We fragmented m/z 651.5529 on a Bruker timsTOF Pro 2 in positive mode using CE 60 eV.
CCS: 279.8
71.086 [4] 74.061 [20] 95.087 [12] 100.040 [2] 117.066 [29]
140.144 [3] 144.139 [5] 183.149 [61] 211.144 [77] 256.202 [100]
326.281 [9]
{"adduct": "[2M+H]+", "neutral_mass": "325.2729", "formula": "C18H35N3O2", "fragments": "326.281 C18H36N3O2+, 256.202 C13H26N3O2+, 211.144 C11H19N2O2+, 183.149 C10H19N2O+, 144.139 C8H18NO+, 117.066 C4H9N2O2+, 95.087 C7H11+, 74.061 C3H8NO+", "smiles": "CCC(C)(C)OC1CN(C(=O)NC2CCC(CN(C)C)CC2)C1"}
